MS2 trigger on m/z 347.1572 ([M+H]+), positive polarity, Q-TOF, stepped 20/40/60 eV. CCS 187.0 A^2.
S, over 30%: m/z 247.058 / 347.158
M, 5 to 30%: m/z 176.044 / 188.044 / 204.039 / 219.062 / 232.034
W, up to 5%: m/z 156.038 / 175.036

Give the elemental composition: C19H20F2N2O2
Detected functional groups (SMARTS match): amide, methoxy, primary amine, benzene ring, pyrrolidine, aryl fluoride
Write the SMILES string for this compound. C(N)C1CCN(C(=O)c2ccc(-c3ccc(OC)cc3F)cc2F)C1
State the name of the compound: 1-(1-{2',3-difluoro-4'-methoxy-[1,1'-biphenyl]-4-carbonyl}pyrrolidin-3-yl)methanamine
